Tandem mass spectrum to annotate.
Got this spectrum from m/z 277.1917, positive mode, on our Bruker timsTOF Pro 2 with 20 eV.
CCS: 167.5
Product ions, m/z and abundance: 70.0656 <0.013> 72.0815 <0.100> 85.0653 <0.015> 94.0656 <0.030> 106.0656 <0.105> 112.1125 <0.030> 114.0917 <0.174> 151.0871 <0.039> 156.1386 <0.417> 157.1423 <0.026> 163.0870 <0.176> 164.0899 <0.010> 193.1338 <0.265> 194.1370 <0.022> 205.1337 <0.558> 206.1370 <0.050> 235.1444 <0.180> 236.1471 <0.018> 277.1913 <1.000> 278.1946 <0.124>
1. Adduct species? [M+H]+
2. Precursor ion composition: C16H25N2O2+
3. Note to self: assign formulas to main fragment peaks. 205.1337 C12H17N2O+, 193.1338 C11H17N2O+, 156.1386 C9H18NO+
4. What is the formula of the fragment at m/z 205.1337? C12H17N2O+
5. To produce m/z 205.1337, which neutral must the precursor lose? C4H8O
6. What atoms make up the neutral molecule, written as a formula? C16H24N2O2
7. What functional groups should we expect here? amide, tertiary amine, benzene ring
8. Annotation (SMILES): CC(C)N(CC(=O)Nc1ccccc1)C1CCOCC1
9. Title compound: 2-[(oxan-4-yl)(propan-2-yl)amino]-N-phenylacetamide
